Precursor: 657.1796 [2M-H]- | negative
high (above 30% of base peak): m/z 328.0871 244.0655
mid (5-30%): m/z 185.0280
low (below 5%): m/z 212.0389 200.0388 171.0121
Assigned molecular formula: C14H19NO6S. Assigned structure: COc1ccc(C)cc1S(=O)(=O)N1CCOC(CC(=O)O)C1. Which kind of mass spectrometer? Bruker timsTOF Pro 2. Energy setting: stepped 20/40/60 eV. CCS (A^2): 238.4.
